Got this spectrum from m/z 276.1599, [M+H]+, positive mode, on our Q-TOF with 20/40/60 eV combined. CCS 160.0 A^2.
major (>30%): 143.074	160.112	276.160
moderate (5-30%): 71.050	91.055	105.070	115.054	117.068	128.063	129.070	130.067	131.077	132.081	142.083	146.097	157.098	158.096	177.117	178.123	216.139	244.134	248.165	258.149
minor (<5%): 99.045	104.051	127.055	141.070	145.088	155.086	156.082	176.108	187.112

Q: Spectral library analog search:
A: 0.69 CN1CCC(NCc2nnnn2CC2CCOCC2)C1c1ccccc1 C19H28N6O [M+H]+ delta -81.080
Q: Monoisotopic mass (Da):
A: 275.1521
Q: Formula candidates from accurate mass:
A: C16H21NO3 (+1.7 ppm), C10H22N5O2P (+5.5 ppm), C14H18FN5 (-7.3 ppm), C9H18FN7O2 (+7.4 ppm); 9 CHNOPSFCl formulas within 10 ppm
Q: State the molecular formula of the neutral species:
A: C16H21NO3
Q: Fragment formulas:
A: 160.112 C11H14N+; 143.074 C10H9N+; 91.055 C7H7+
Q: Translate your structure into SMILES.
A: COC1(C(=O)N2CCOC(C)(c3ccccc3)C2)CC1
